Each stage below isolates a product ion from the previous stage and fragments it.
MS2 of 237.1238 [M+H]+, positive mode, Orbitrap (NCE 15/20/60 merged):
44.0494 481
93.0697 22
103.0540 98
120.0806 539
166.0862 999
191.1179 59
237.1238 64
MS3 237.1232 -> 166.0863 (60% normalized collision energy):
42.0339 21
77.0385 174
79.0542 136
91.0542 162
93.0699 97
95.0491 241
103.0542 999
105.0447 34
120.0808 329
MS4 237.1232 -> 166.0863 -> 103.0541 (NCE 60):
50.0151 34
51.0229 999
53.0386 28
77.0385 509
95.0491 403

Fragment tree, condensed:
C12H17N2O3+ -(C3H5NO)-> C9H12NO2+ -(CH5NO2)-> C8H7+
Which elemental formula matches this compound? C12H16N2O3. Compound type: Organic acids and derivatives > Carboxylic acids and derivatives > Amino acids, peptides, and analogues. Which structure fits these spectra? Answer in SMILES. CC(N)C(=O)NC(Cc1ccccc1)C(=O)O. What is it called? Ala-phe.
